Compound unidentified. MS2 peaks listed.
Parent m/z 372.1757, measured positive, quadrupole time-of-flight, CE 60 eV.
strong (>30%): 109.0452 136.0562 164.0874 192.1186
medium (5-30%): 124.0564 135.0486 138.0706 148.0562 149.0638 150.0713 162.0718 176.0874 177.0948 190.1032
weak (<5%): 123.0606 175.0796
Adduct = [M+H]+
Formula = C17H26FN3O3S
Name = 3-[2-(ethanesulfonyl)ethyl]-1-[1-(4-fluoro-2-methylphenyl)piperidin-3-yl]urea
Smiles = CCS(=O)(=O)CCNC(=O)NC1CCCN(c2ccc(F)cc2C)C1
